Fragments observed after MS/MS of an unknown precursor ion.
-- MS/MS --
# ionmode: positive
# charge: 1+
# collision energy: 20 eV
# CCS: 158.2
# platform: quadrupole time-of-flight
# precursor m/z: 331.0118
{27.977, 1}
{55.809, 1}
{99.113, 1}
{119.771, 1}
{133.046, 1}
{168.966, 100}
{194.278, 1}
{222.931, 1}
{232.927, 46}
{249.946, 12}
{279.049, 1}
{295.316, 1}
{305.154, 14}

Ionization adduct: [M+H]+. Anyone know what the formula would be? C12H15BrN2O2S. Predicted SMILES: CCC(CC#N)NS(=O)(=O)c1cccc(C)c1Br.
